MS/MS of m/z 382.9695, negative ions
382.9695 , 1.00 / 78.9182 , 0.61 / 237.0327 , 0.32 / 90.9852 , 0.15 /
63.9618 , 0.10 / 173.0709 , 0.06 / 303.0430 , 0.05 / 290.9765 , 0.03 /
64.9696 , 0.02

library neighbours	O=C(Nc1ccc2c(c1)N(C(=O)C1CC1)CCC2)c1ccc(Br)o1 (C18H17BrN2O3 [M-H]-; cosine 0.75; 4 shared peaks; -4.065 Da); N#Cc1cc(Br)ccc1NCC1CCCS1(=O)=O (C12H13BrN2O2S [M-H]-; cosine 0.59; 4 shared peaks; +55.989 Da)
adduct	[M-H]-
formula	C14H13BrN2O4S
fragments	237.0327 C10H9N2O3S-, 173.0709 C10H9N2O-, 90.9852 C2H3O2S-, 78.9182 Br-, 63.9618 O2S-
rdbe	9
smiles	O=C(Nc1cccc(N2CCCS2(=O)=O)c1)c1ccc(Br)o1
instrument	Orbitrap ID-X
collision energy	NCE 20
